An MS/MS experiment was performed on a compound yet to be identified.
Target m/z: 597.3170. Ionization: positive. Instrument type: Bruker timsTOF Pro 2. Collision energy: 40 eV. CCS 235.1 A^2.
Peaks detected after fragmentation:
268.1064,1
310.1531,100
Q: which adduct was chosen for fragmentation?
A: [2M+Na]+
Q: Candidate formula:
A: C16H21N3O2
Q: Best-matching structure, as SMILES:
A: c1(CCC(=O)Nc2ccccc2CC)nc(C(C)C)no1
